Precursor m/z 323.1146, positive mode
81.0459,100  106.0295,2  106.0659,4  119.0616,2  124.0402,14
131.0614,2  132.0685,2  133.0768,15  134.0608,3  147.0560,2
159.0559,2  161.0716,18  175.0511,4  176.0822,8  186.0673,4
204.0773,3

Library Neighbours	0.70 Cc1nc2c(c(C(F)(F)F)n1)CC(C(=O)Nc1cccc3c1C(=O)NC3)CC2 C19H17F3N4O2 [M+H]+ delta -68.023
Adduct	[M+H]+
Candidate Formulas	C14H15FN4O4 (-1.3 ppm), C17H14N4O3 (+2.3 ppm), C12H14F4N4O2 (+6.3 ppm); 62 CHNOPSFCl formulas within 10 ppm
Formula	C17H14N4O3
Smiles	N#Cc1cccc(OCc2ccoc2C(=O)NCc2cc[nH]n2)c1
Instrument	Bruker timsTOF Pro 2
Collision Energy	40 eV
Ccs	168.2
